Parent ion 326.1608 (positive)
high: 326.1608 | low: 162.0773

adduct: [M+H]+
formula: C17H19N5O2
rdbe: 11
groups: methoxy, benzene ring, pyrimidine
smiles: COc1cc2c(cc1OC)CN(c1cc(C)nc3ncnn13)CC2
instrument: Orbitrap ID-X
collision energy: 20% (normalized)
